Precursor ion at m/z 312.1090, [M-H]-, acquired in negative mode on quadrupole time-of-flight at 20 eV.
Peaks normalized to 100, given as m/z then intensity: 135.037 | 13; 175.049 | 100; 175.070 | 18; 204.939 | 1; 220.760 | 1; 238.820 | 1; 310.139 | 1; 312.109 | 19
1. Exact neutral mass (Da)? 313.1150
2. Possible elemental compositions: C11H19F3N3O2P (-1.3 ppm), C13H14F3N5O (+3.9 ppm), C8H21ClN7O2P (-6.4 ppm); 37 CHNOPSFCl formulas within 10 ppm
3. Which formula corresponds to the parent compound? C13H14F3N5O
4. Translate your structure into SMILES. Cc1cc(NC(=O)NCCc2cn[nH]c2)cnc1C(F)(F)F
